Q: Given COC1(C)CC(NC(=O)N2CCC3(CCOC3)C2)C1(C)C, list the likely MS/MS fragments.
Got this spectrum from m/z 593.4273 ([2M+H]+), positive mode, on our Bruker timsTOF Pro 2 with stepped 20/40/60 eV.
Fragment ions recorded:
95.087;8 [C7H11+]
101.096;3 [C6H13O+]
127.112;2 [C8H15O+]
128.108;3 [C7H14NO+]
154.086;5 [C8H12NO2+]
171.111;2
297.217;100 [C16H29N2O3+]
Ion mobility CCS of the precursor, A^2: 252.7
